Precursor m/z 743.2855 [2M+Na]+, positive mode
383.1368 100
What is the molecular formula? C22H20N2O3. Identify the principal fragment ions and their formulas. 383.1368 C22H20N2NaO3+. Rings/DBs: 14. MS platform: Bruker timsTOF Pro 2. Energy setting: 40 eV. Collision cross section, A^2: 271.0.
